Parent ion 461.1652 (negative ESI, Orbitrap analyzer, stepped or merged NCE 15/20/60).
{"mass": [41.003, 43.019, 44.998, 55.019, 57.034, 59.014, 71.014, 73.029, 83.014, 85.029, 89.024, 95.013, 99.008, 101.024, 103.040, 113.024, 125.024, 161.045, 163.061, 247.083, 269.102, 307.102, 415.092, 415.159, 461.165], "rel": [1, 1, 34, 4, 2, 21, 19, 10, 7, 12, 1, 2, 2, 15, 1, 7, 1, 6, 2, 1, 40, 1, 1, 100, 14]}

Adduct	[M+HCOO]-
Formula	C19H28O10
Name	hydrangeifolin I
Smiles	c1ccccc1COC1OC(COC2OC(C)C(O)C(O)C2O)C(O)C(O)C1O
